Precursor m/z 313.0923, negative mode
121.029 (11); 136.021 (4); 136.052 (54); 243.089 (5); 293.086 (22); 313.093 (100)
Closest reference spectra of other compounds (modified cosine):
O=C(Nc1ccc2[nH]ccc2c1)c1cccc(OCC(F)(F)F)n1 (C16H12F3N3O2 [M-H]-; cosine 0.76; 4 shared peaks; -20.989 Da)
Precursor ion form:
[M-H]-
Formula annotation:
C13H13F3N4O2
Annotate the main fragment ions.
293.086 C13H11F2N4O2-, 243.089 C12H11N4O2-, 121.029 C7H5O2-
Which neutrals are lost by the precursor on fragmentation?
FH (hydrogen fluoride) to 293.086
Which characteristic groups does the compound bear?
amide; pyridine; pyrazole; trifluoromethyl
Predicted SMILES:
CCc1cc(NC(=O)c2cccc(OCC(F)(F)F)n2)[nH]n1
Instrument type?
Bruker timsTOF Pro 2
Which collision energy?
20/40/60 eV combined
CCS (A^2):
173.8
